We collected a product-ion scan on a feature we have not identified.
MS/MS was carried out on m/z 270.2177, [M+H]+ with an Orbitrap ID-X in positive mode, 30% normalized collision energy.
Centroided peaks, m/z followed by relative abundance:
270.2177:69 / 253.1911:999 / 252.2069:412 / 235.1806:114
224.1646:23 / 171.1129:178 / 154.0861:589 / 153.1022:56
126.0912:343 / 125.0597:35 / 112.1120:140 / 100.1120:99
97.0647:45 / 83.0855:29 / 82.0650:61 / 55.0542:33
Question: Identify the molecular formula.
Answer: C14H27N3O2
Question: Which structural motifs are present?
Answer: amide, primary amine, secondary amine, pyrrolidine
Question: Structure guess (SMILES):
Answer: CCC(N)(CC)CNC(=O)C12CNCC1CCOC2
